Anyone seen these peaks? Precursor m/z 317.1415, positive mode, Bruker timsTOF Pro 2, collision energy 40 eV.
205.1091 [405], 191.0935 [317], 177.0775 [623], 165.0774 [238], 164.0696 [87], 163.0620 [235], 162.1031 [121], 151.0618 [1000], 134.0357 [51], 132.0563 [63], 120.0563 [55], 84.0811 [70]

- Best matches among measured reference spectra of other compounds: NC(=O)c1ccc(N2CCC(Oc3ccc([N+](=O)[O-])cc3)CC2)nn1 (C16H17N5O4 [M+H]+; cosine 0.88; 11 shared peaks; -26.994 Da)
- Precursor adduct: [M+H]+
- Possible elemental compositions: C16H17FN4O2 (+2.1 ppm), C11H18ClFN8 (+4.8 ppm), C16H20N4OS (-4.9 ppm); 47 CHNOPSFCl formulas within 10 ppm
- What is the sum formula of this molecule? C16H17FN4O2
- Annotated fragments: 177.0775 C8H9N4O+, 165.0774 C7H9N4O+, 163.0620 C7H7N4O+, 162.1031 C9H12N3+, 151.0618 C6H7N4O+, 84.0811 C5H10N+
- Report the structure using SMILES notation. NC(=O)c1ccc(N2CCC(Oc3ccc(F)cc3)CC2)nn1
- Give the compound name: 6-[4-(4-fluorophenoxy)piperidin-1-yl]pyridazine-3-carboxamide
